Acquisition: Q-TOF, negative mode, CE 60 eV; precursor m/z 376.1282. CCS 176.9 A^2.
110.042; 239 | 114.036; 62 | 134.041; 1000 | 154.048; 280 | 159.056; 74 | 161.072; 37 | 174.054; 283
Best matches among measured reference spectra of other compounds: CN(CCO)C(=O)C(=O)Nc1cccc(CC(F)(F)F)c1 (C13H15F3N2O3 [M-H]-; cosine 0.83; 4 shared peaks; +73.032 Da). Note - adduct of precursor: [M-H]-. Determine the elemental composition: C19H18F3N3O2. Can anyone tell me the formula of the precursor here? C19H17F3N3O2-. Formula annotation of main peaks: 174.054 C8H7F3N-, 161.072 C9H9N2O-, 159.056 C9H7N2O-, 154.048 C8H6F2N-, 134.041 C8H5FN-, 114.036 C5H5FNO-, 110.042 C3H6F2NO-. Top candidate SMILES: Cc1[nH]c(=O)c(C#N)c(C)c1CCC(=O)N(CC(F)F)c1ccccc1F.
